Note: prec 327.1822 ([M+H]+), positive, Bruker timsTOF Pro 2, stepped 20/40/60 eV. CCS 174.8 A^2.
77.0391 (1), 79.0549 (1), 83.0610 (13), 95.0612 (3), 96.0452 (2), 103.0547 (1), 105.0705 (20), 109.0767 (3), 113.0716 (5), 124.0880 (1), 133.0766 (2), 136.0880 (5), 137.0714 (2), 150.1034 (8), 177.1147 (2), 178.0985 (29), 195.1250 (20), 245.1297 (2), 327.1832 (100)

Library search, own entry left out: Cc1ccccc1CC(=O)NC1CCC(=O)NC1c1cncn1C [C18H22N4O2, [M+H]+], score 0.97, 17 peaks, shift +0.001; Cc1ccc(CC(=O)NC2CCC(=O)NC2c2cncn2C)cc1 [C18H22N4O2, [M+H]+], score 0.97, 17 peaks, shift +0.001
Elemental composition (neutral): C18H22N4O2
Deduced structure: Cc1cccc(CC(=O)NC2CCC(=O)NC2c2cncn2C)c1
